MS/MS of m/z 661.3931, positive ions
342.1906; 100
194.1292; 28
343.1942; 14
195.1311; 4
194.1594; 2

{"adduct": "[2M+Na]+", "neutral_mass": "319.2008", "formula": "C16H25N5O2", "precursor_ion": "C32H50N10NaO4+", "groups": "tertiary amine; piperidine", "smiles": "Cc1nnc(C2CCCN(Cc3nc(CC(C)C)no3)C2C)o1", "instrument": "Bruker timsTOF Pro 2", "collision_energy": "stepped 20/40/60 eV", "ccs": "240.0"}
